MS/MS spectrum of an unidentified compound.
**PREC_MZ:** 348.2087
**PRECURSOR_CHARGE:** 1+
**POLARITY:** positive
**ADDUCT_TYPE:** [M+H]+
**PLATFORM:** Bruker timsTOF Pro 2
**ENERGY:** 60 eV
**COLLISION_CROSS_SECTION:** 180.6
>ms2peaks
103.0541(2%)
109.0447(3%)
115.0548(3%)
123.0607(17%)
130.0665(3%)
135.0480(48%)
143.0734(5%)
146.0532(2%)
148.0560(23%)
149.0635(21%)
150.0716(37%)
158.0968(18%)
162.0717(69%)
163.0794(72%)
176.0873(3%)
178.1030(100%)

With [M+H]+ as the ion type, we get M = 348.2087 - 1.0073 = 347.2014.
The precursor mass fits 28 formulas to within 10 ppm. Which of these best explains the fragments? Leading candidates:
C19H26FN3O2 +1.5 ppm, 100%
C12H23F2N9O +5.9 ppm, 73%
C14H24F3N7 -8.9 ppm, 72%
C15H22FN9 +9.2 ppm, 99%
Consensus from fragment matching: C19H26FN3O2 (+1.5 ppm error, RDBE 8).
The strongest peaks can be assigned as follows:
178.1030 C11H13FN+, loss of C8H14N2O2
163.0794 C10H10FN+, loss of C9H17N2O2
162.0717 C10H9FN+, loss of C9H18N2O2
150.0716 C9H9FN+, loss of C10H18N2O2
149.0635 C9H8FN+, loss of C10H19N2O2
148.0560 C9H7FN+, loss of C10H20N2O2
135.0480 C8H6FN+, loss of C11H21N2O2
So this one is N-{1-[2-(8-fluoro-5-methyl-1,2,3,4-tetrahydroquinolin-1-yl)acetyl]piperidin-3-yl}acetamide, C19H26FN3O2, with SMILES CC(=O)NC1CCCN(C(=O)CN2CCCc3c(C)ccc(F)c32)C1.
